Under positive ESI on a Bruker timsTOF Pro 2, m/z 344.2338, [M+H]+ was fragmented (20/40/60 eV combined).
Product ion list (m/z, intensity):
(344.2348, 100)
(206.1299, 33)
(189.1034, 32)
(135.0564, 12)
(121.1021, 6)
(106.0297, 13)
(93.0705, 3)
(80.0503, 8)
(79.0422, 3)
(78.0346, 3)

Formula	C20H29N3O2
Smiles	O=C(CCC1CCCCC1)NC1CCN(C(=O)c2ccncc2)CC1
